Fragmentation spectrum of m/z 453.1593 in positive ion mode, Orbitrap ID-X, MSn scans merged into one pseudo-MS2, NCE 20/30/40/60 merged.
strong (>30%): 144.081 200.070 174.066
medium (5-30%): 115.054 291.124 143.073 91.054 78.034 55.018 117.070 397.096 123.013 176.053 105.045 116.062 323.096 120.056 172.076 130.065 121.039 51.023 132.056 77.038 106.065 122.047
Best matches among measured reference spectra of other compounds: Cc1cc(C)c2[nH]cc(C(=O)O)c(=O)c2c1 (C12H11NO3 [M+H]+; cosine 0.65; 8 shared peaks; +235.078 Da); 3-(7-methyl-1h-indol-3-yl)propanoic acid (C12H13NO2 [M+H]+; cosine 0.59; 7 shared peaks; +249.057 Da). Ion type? [M+H]+. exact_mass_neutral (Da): 452.1518. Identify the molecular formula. C23H24N4O4S. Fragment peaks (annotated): 200.070 C12H10NO2+, 144.081 C10H10N+, 143.073 C10H9N+, 115.054 C9H7+, 91.054 C7H7+. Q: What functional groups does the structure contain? ester, lactam, thioether, benzene ring, pyridine. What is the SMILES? O=C1C(Sc2nnc(-c3ccncc3)o2)CCc2ccccc2N1CC(=O)OC(C)(C)C.
